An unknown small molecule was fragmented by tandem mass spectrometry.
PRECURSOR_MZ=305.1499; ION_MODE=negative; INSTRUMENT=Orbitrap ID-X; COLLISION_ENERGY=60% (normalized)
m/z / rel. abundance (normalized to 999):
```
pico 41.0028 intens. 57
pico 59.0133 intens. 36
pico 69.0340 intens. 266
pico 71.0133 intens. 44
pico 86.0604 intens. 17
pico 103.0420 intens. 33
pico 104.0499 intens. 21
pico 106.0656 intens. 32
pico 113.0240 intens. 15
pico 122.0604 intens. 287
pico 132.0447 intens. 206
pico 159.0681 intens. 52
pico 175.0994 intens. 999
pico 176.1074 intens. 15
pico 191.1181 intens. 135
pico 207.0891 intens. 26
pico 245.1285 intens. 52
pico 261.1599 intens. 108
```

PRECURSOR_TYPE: [M-H]-. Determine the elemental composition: C16H22N2O4. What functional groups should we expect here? carboxylic acid; amide; tertiary amine; benzene ring; morpholine. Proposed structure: C(CC(=O)O)CC(=O)Nc1ccc(CN2CCOCC2)cc1.
